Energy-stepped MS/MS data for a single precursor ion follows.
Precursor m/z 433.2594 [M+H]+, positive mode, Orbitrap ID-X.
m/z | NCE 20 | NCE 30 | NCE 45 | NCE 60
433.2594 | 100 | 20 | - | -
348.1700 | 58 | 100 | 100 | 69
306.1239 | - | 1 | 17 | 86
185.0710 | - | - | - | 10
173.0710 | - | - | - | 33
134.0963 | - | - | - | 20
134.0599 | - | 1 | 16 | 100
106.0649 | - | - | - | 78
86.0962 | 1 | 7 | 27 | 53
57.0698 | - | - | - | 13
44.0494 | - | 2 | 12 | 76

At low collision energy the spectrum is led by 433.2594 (C26H33N4O2+); at high energy, 134.0599 (C8H8NO+) takes over.
Fragments	348.1700 C21H22N3O2+, 306.1239 C18H16N3O2+, 173.0710 C10H9N2O+, 134.0963 C9H12N+, 134.0599 C8H8NO+, 106.0649 C7H8N+, 86.0962 C5H12N+, 57.0698 C4H9+
Formula	C26H32N4O2
Smiles	C(C)(C)N(C(=O)Cn1c(C2CC(=O)N(CCCC)C2)nc2ccccc21)c1ccccc1
